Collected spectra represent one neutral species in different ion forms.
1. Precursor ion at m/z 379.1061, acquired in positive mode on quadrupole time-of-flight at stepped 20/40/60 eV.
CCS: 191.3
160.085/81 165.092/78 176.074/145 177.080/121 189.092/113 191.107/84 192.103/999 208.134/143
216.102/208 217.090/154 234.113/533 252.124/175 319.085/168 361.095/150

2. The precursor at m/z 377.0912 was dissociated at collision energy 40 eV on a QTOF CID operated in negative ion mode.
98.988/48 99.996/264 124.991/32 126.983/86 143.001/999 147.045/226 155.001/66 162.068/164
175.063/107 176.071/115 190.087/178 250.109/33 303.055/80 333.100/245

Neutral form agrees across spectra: 378.0988 from 379.1061 as [M+H]+, 378.0985 from 377.0912 as [M-H]-.
{"formula": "C18H19ClN2O5", "fragments": "from the [M+H]+ precursor, 319.085 C16H16ClN2O3+; 252.124 C13H18NO4+; 234.113 C13H16NO3+; 216.102 C13H14NO2+; 192.103 C11H14NO2+", "smiles": "COc1cc2c(cc1OC)C(CC(=O)O)N(C(=O)c1cc(Cl)c[nH]1)CC2"}
